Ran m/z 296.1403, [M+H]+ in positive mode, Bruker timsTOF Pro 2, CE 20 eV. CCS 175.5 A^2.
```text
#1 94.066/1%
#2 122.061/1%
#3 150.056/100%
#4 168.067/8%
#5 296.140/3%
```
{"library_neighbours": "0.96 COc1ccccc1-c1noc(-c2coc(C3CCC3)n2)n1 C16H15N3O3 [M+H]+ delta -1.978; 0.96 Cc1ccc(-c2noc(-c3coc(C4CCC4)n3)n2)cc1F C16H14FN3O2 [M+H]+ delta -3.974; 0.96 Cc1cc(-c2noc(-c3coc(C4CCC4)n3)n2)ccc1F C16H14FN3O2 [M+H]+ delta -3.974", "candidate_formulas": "C12H20F3N3S (+0.1 ppm), C10H17N9S (+0.9 ppm), C17H17N3O2 (+3.2 ppm); 22 CHNOPSFCl formulas within 10 ppm", "formula": "C17H17N3O2", "smiles": "CCc1ccc(-c2noc(-c3coc(C4CCC4)n3)n2)cc1", "name": "5-(2-cyclobutyl-1,3-oxazol-4-yl)-3-(4-ethylphenyl)-1,2,4-oxadiazole"}
